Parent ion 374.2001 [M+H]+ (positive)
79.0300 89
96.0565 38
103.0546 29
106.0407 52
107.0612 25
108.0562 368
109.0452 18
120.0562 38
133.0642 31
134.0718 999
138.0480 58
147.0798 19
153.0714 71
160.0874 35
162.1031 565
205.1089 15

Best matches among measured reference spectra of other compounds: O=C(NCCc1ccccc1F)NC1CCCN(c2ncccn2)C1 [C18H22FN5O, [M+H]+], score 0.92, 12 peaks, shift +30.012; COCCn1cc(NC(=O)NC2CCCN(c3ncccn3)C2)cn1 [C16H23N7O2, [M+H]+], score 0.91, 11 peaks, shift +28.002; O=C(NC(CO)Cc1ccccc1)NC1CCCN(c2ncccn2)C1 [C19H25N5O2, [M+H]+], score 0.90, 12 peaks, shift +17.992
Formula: C19H24FN5O2
Product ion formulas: 162.1031 C9H12N3+; 153.0714 C9H10FO+; 134.0718 C7H8N3+; 120.0562 C6H6N3+; 108.0562 C5H6N3+
Total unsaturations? 10
List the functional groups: methoxy, urea, benzene ring, piperidine, pyrimidine, aryl fluoride
Resolved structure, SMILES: COc1ccc(CCNC(=O)NC2CCCN(c3ncccn3)C2)cc1F
Record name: 3-[2-(3-fluoro-4-methoxyphenyl)ethyl]-1-[1-(pyrimidin-2-yl)piperidin-3-yl]urea
Instrument: Bruker timsTOF Pro 2
Energy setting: 60 eV
